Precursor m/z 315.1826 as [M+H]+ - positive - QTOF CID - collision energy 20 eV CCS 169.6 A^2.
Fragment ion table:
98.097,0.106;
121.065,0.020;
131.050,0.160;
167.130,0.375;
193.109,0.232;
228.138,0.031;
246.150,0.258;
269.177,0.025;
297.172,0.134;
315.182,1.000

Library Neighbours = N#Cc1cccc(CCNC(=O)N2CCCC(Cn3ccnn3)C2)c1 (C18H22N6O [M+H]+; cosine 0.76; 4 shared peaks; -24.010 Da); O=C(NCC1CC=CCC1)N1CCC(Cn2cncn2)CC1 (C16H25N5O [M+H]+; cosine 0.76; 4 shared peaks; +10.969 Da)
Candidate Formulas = C16H27ClN2O2 (-2.5 ppm), C17H22N4O2 (+3.3 ppm), C11H24F2N4O4 (-3.9 ppm), C9H27ClN8S (-4.7 ppm), C17H30OS2 (+4.8 ppm); 27 CHNOPSFCl formulas within 10 ppm
Formula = C17H22N4O2
Precursor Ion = C17H23N4O2+
Fragments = 297.172 C17H21N4O+, 246.150 C15H20NO2+, 228.138 C15H18NO+, 193.109 C9H13N4O+, 167.130 C8H15N4+, 131.050 C9H7O+, 98.097 C6H12N+
Groups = amide; alcohol; benzene ring; piperidine
Smiles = O=C(C(O)Cc1ccccc1)N1CCCC(Cn2cncn2)C1
